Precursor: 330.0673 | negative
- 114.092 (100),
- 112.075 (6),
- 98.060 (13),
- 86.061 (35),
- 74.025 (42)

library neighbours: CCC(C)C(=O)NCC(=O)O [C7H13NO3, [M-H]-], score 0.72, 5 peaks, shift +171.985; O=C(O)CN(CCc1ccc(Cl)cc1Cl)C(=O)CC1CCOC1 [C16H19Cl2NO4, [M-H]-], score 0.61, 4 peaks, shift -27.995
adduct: [M-H]-
candidate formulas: C15H19Cl2NO3 (+1.1 ppm), C9H14ClN9OS (+4.6 ppm), C9H16F6NO3P (-7.9 ppm); 78 CHNOPSFCl formulas within 10 ppm
formula: C15H19Cl2NO3
precursor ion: C15H18Cl2NO3-
fragments: 114.092 C6H12NO-; 112.075 C6H10NO-; 98.060 C5H8NO-; 86.061 C4H8NO-; 74.025 C2H4NO2-
rdbe: 6
smiles: CCC(C)C(=O)N(CCc1ccc(Cl)cc1Cl)CC(=O)O
instrument: Bruker timsTOF Pro 2
collision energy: 60 eV
ccs: 175.4
